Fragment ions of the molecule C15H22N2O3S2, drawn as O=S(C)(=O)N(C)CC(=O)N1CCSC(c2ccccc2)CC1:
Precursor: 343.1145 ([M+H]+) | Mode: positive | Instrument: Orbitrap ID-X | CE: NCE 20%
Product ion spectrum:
117.069  100 C9H9+
122.027  18 C3H8NO2S+
196.010  2
239.052  27 C7H15N2O3S2+
343.115  10 C15H23N2O3S2+
